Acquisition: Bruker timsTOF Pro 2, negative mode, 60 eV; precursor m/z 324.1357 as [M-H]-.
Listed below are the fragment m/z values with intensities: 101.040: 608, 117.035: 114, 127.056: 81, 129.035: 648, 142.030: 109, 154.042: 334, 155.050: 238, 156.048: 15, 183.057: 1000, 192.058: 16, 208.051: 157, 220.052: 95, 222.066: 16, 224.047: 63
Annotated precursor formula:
C18H18N3O3-
Q: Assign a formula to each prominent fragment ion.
224.047 C12H6N3O2-, 220.052 C13H6N3O-, 208.051 C12H6N3O-, 183.057 C11H7N2O-, 117.035 C8H5O-, 101.040 C8H5-
What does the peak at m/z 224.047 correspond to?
C12H6N3O2-
Molecular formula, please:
C18H19N3O3
Structure, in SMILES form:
O=C(NCC1(CCO)CC1)c1c[nH]nc1-c1cc2ccccc2o1
